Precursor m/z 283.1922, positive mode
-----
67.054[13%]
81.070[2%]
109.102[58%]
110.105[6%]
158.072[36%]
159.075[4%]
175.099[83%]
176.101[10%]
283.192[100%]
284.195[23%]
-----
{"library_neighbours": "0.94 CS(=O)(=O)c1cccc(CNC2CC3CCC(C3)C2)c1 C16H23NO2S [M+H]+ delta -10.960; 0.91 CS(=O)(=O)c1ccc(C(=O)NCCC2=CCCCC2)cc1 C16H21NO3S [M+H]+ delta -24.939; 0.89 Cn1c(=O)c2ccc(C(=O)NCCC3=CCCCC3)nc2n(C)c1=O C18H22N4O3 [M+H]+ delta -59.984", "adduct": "[M+H]+", "candidate_formulas": "C17H22N4 (+1.7 ppm), C13H27FO5 (+2.4 ppm), C11H24F2N4O2 (-6.4 ppm), C16H26O4 (+6.4 ppm), C11H27ClN4O2 (+9.5 ppm); 12 CHNOPSFCl formulas within 10 ppm", "formula": "C17H22N4", "fragments": "175.099 C9H11N4+, 158.072 C9H8N3+, 109.102 C8H13+", "rdbe": "9", "smiles": "c1ccc(-n2cnc(CNC3CCC4(CC3)CC4)n2)cc1", "instrument": "Bruker timsTOF Pro 2", "collision_energy": "20 eV", "ccs": "176.2"}
